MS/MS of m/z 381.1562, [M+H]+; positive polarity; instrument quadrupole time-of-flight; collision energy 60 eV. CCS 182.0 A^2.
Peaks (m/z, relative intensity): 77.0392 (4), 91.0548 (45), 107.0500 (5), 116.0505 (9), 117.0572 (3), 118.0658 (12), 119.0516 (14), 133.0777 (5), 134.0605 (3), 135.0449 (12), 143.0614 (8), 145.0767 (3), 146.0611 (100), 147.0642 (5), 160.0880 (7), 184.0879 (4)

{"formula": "C20H20N4O4", "smiles": "c12ccccc1OCC(c1nc(CNc3ccc(C)cc3C(=O)NC)no1)O2", "name": "2-({[5-(2,3-dihydro-1,4-benzodioxin-2-yl)-1,2,4-oxadiazol-3-yl]methyl}amino)-N,5-dimethylbenzamide"}
